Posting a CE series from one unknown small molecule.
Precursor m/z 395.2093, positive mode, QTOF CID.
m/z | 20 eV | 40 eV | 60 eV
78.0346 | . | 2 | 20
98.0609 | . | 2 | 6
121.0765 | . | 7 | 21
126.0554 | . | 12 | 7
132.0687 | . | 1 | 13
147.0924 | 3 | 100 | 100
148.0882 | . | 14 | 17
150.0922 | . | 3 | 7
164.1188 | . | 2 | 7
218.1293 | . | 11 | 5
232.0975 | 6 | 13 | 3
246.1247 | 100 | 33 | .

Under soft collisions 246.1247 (C13H16N3O2+) leads; under hard collisions 147.0924 (C9H11N2+) leads.
ADDUCT: [M+H]+
FORMULA: C22H26N4O3
SMILES: O=C(CCC(=O)N1CCCc2cccc(O)c21)N1CCN(c2ccccn2)CC1
